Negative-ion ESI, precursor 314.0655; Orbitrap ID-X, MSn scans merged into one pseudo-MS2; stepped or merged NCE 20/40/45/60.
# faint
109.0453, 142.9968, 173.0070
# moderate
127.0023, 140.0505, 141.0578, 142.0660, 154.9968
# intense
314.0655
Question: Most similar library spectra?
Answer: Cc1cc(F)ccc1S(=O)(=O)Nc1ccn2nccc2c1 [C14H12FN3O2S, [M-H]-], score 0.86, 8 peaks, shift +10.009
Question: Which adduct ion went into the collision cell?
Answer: [M-H]-
Question: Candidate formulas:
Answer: C17H14FNO2S (-0.5 ppm), C15H8F3N5 (-1.3 ppm), C12H9N7O4 (+3.7 ppm), C8H14F5NO6 (-4.3 ppm); 30 CHNOPSFCl formulas within 5 ppm
Question: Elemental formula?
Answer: C17H14FNO2S
Question: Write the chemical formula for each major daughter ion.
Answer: 154.9968 C7H4FOS-; 140.0505 C10H6N-; 127.0023 C6H4FS-
Question: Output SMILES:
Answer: Cc1cc(F)ccc1S(=O)(=O)Nc1cccc2ccccc12
Question: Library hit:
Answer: 4-fluoro-2-methyl-N-(1-naphthyl)benzenesulfonamide
